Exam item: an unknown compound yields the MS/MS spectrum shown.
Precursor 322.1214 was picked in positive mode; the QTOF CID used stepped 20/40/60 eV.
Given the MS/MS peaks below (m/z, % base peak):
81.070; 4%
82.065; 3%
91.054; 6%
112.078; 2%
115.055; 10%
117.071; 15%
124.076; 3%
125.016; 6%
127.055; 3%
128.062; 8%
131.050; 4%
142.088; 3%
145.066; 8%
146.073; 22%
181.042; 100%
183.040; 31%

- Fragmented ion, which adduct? [M+H-H2O]+
- What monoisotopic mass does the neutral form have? 339.1237
- Precursor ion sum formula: C17H21ClNO3+
- Peak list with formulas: 181.042 C10H10ClO+; 145.066 C10H9O+; 131.050 C9H7O+; 128.062 C10H8+; 125.016 C7H6Cl+; 117.071 C9H9+; 115.055 C9H7+; 91.054 C7H7+
- Suggest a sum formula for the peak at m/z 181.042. C10H10ClO+
- Loss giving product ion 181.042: C7H11NO2
- What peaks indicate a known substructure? 125.016 = chlorobenzyl; 91.054 = benzyl/tropylium
- Based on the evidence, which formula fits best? C17H22ClNO4
- Unsaturation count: 7
- Identify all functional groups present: amide; alcohol; benzene ring; aryl chloride
- Structure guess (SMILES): CC(NC(=O)CC1(O)CCOCC1)c1cc(Cl)cc2c1OCC2
